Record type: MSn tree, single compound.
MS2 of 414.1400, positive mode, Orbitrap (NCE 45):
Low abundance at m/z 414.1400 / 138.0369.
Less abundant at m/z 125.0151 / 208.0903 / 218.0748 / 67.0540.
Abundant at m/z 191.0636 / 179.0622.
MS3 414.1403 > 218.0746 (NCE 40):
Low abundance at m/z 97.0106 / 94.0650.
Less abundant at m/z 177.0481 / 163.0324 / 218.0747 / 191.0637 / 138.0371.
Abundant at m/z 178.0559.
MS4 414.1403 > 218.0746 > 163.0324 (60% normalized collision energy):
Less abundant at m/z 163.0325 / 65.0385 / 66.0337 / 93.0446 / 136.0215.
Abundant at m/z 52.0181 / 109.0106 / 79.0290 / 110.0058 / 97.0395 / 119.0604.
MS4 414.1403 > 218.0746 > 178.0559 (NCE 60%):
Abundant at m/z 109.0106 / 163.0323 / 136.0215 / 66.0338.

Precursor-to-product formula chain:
C22H25ClN3OS+ -(C11H13ClO)-> C11H12N3S+ -(C3H5N)-> C8H7N2S+
C22H25ClN3OS+ -(C11H13ClO)-> C11H12N3S+ -(C2H2N)-> C9H10N2S+
Adduct: [M+H]+
Formula: C22H24ClN3OS
Smiles: Cn1cc(-c2cccs2)nc1CCNC(=O)C1(c2ccc(Cl)cc2)CCCC1
